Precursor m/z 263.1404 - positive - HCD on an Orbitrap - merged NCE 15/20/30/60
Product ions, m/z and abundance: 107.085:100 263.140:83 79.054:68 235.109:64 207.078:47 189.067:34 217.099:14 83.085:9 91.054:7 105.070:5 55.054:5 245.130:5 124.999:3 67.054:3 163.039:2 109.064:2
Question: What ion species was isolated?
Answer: [M+H]+
Question: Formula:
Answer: C12H23O4P
Question: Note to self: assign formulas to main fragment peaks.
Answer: 235.109 C10H20O4P+, 217.099 C10H18O3P+, 207.078 C8H16O4P+, 189.067 C8H14O3P+, 107.085 C8H11+, 91.054 C7H7+, 83.085 C6H11+, 79.054 C6H7+
Question: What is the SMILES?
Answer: CCOP(=O)(CC(=O)C1CCCCC1)OCC
